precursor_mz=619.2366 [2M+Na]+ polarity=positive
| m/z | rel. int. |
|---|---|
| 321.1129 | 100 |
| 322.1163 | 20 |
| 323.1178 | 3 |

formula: C16H15FN4O
precursor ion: C32H30F2N8NaO2+
instrument: Bruker timsTOF Pro 2
collision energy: 40 eV
ccs: 230.6
